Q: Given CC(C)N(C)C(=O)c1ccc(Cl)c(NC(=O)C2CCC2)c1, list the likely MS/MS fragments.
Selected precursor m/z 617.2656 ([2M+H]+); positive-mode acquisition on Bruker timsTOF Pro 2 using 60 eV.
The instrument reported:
mz,intensity,formula
236.0477,100,C12H11ClNO2+
267.0893,27,C13H16ClN2O2+
309.1361,26,C16H22ClN2O2+
231.1136,11,C13H15N2O2+
CCS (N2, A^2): 241.1
